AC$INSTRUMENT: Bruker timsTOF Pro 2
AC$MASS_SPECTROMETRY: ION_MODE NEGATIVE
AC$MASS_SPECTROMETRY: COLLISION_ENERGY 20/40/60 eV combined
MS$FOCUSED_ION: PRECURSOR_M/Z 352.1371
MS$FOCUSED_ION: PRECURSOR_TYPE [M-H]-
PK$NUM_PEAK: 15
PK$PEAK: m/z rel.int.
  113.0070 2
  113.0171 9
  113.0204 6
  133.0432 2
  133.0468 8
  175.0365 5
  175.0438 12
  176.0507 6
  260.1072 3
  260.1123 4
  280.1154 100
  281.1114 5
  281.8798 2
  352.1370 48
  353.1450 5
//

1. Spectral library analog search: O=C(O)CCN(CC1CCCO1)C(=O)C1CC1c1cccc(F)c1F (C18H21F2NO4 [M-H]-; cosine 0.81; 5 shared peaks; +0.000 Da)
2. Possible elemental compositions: C11H21F2N7O2S (-0.5 ppm), C18H21F2NO4 (+1.4 ppm), C16H26F3NS2 (-4.2 ppm), C9H20F5N7S (+6.4 ppm), C12H20N9O2P (-9.6 ppm); 58 CHNOPSFCl formulas within 10 ppm
3. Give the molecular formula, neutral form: C18H21F2NO4
4. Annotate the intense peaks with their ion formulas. 280.1154 C15H16F2NO2-, 175.0438 C10H6FNO-, 113.0204 C6H3F2-
5. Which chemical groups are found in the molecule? carboxylic acid, amide, benzene ring, aryl fluoride
6. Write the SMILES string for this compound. O1CCCC1CN(CCC(=O)O)C(=O)C1CC1c1c(F)cccc1F
